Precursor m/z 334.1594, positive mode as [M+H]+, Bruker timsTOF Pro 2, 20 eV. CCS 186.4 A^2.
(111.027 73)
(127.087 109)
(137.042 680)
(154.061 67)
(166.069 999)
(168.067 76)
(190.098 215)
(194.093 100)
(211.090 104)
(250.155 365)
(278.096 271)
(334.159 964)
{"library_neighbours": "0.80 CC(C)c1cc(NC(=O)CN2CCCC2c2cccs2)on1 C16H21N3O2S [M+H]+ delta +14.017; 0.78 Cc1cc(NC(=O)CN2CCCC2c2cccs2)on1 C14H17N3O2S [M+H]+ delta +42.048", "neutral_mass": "333.1511", "candidate_formulas": "C16H28ClNO2S (-2.4 ppm), C17H23N3O2S (+3.1 ppm), C11H26Cl2FN5O (+6.8 ppm), C14H24F5NS (-8.5 ppm), C17H20FN3O3 (+9.8 ppm); 46 CHNOPSFCl formulas within 10 ppm", "formula": "C17H23N3O2S", "fragments": "278.096 C13H16N3O2S+; 250.155 C13H20N3O2+; 211.090 C10H15N2OS+; 194.093 C9H12N3O2+; 190.098 C10H12N3O+; 166.069 C9H12NS+; 137.042 C8H9S+; 127.087 C6H11N2O+", "smiles": "CC(C)(C)c1cc(NC(=O)CN2CCCC2c2cccs2)on1"}
